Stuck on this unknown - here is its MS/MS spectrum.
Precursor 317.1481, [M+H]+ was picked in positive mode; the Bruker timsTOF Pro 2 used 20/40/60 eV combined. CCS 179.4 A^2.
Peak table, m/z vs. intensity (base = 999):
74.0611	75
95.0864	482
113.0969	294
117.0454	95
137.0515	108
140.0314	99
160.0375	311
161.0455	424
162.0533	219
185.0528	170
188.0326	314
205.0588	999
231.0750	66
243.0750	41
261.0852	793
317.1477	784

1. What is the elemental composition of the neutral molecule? C15H19F3N2O2
2. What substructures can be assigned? amide, pyridine, trifluoromethyl
3. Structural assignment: c1cc(C(F)(F)F)c(CC(=O)NC2CCOC(C)(C)C2)cn1
